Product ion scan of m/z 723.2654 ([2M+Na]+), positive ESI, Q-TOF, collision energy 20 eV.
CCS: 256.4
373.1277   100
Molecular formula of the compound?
C19H18N4O3
Write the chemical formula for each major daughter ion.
373.1277 C19H18N4NaO3+
